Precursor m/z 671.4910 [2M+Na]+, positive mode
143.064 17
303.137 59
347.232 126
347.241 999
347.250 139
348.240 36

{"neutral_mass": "324.2525", "formula": "C17H32N4O2", "precursor_ion": "C34H64N8NaO4+", "instrument": "Bruker timsTOF Pro 2", "collision_energy": "20 eV", "ccs": "268.9"}
